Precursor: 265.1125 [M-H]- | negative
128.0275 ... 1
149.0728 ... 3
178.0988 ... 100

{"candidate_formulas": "C11H20ClFN2O2 (+0.2 ppm), C12H18N4OS (-1.3 ppm), C9H16F2N4O3 (+2.7 ppm), C12H15FN4O2 (+7.0 ppm); 17 CHNOPSFCl formulas within 10 ppm", "formula": "C12H18N4OS", "smiles": "CCc1nnc(NC(=O)C2CC23CCNCC3)s1", "instrument": "Bruker timsTOF Pro 2", "collision_energy": "40 eV", "ccs": "167.6"}
